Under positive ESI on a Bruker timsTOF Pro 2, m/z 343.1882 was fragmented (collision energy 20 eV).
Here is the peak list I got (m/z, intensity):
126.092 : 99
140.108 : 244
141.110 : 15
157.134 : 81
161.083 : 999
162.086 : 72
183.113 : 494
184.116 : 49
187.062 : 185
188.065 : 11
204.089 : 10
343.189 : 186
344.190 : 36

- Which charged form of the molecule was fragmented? [M+H]+
- Which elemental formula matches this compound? C17H22N6O2
- Structure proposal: CNC(=O)C1CCC(NC(=O)Nc2ccc(-n3cccn3)nc2)CC1
- Title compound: N-methyl-4-({[6-(1H-pyrazol-1-yl)pyridin-3-yl]carbamoyl}amino)cyclohexane-1-carboxamide
